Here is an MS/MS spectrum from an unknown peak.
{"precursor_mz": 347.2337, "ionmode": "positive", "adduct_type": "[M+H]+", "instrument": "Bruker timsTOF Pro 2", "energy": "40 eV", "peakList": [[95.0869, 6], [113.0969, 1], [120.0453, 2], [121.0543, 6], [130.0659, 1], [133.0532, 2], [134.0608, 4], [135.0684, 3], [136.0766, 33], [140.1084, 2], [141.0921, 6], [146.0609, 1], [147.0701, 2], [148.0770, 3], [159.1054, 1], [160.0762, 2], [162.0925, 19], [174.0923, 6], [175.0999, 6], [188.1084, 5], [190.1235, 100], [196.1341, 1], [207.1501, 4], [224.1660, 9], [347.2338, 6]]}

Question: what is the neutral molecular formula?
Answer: C20H30N2O3
Question: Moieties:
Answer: amide, methoxy, aniline nitrogen, benzene ring, piperidine
Question: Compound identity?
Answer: 2-ethyl-N-[1-(2-methoxyphenyl)piperidin-4-yl]oxane-4-carboxamide
Question: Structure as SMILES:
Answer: CCC1CC(C(=O)NC2CCN(c3ccccc3OC)CC2)CCO1
